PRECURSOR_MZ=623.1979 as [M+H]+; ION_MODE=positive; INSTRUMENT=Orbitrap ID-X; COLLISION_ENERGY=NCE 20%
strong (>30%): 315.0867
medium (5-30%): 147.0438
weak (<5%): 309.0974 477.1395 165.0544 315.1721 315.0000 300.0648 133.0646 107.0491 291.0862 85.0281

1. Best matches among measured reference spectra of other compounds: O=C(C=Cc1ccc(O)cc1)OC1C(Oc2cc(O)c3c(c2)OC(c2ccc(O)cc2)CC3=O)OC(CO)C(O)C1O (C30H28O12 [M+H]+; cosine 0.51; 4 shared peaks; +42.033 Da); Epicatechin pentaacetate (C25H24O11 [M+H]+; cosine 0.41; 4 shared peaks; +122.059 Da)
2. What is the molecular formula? C29H34O15
3. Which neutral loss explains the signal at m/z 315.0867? C12H20O9
4. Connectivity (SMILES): c12c(O)c(OC)c(OC3OC(CO)C(O)C(O)C3OC3OC(C)C(O)C(O)C3O)cc1oc(-c1ccc(OC)cc1)cc2=O
